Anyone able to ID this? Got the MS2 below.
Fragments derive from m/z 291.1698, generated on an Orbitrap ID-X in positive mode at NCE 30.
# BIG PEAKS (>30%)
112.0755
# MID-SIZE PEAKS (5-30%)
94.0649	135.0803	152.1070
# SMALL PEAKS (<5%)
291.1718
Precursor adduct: [M+H]+
Monoisotopic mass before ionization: 290.1630
If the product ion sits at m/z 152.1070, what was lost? C7H9NO2
Determine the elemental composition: C16H22N2O3
Rings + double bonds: 7
What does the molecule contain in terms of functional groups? amide; methoxy; secondary amine; benzene ring; pyrrolidine
Any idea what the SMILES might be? COc1cccc(CCNC(=O)C2CC3OCCC3N2)c1
